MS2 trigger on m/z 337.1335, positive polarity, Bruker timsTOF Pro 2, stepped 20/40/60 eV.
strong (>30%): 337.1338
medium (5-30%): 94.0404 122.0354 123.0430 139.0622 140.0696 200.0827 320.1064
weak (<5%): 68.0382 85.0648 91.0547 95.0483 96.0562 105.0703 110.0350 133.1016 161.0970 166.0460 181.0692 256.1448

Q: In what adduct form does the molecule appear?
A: [M+H]+
Q: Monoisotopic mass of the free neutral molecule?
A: 336.1256
Q: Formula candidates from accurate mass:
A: C10H23F3N4OS2 (-0.9 ppm), C9H19F3N4O6 (+1.6 ppm), C15H20N4O3S (+1.8 ppm), C11H20N4O8 (-5.6 ppm), C14H24O7S (+5.8 ppm); 66 CHNOPSFCl formulas within 10 ppm
Q: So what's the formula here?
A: C15H20N4O3S
Q: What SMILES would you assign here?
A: Cn1ncc(NS(=O)(=O)c2ccc(C(C)(C)C)cc2)c1C(N)=O
Q: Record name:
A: 4-(4-tert-butylbenzenesulfonamido)-1-methyl-1H-pyrazole-5-carboxamide
